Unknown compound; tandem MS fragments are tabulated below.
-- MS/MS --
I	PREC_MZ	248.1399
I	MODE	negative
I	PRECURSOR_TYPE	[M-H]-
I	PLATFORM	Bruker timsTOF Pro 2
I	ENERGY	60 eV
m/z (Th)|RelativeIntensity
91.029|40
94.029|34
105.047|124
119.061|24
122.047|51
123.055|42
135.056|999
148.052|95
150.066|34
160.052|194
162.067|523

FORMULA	C13H19N3O2
SMILES	n1c(C)nc2c(c1O)CN(CC(O)C1CCC1)C2
